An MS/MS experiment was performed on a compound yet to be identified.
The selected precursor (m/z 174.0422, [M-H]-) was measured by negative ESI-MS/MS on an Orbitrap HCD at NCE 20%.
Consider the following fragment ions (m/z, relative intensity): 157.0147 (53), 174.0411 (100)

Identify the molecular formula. C7H5N5O
Enter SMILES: N#Cc1c[nH]c2[nH]c(N)nc(=O)c12
Common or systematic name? 2-AMINO-4-OXO-4,7-DIHYDRO-3H-PYRROLO[2,3-D]PYRIMIDINE-5-CARBONITRILE
